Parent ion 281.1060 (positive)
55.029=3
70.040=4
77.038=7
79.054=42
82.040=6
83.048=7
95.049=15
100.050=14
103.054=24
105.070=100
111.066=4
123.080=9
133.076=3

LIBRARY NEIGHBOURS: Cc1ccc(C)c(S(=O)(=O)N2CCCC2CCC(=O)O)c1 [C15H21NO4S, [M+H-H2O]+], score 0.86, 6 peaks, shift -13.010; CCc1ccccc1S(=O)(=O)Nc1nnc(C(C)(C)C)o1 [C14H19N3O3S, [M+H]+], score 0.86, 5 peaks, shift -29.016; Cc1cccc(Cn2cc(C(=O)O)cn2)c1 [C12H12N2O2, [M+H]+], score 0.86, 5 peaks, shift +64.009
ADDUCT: [M+H]+
CANDIDATE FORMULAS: C12H16N4O2S (-2.4 ppm), C12H22ClO3P (-2.8 ppm), C14H17ClN2O2 (+3.1 ppm), C13H17N2O3P (+3.7 ppm); 15 CHNOPSFCl formulas within 5 ppm
FORMULA: C12H16N4O2S
PRECURSOR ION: C12H17N4O2S+
SMILES: S(=O)(=O)(c1ccc(C)cc1C)N(C)Cc1ncn[nH]1
INSTRUMENT: Orbitrap ID-X
COLLISION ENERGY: NCE 60
